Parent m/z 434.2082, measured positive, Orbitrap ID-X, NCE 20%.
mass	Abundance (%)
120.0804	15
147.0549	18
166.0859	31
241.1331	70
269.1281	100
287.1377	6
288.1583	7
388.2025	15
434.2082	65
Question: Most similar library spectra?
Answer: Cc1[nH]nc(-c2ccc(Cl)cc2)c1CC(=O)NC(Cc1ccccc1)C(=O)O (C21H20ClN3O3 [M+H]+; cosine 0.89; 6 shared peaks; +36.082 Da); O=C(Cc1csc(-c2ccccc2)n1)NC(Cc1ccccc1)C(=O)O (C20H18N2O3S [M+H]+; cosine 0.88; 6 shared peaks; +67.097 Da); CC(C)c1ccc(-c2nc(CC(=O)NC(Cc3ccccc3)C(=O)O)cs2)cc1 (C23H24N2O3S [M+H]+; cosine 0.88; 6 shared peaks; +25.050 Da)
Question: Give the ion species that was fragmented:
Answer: [M+H]+
Question: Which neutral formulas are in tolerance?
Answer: C16H29FN7O4P (+1.5 ppm), C25H27N3O4 (+1.8 ppm), C13H31N5O11 (-2.5 ppm); 62 CHNOPSFCl formulas within 5 ppm
Question: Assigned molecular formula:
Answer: C25H27N3O4
Question: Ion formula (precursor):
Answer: C25H28N3O4+
Question: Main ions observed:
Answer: 388.2025 C24H26N3O2+, 288.1583 C17H22NO3+, 269.1281 C16H17N2O2+, 241.1331 C15H17N2O+, 166.0859 C9H12NO2+, 147.0549 C8H7N2O+, 120.0804 C8H10N+
Question: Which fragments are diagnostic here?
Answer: 120.0804 = phenylalanine immonium
Question: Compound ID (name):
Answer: N-()trans-4-)(4-oxoquinazolin-3(4H)-yl)methyl(cyclohexylcarbonyl)-L-phenylalanine
Question: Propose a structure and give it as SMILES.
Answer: O=C(NC(Cc1ccccc1)C(=O)O)C1CCC(Cn2cnc3ccccc3c2=O)CC1
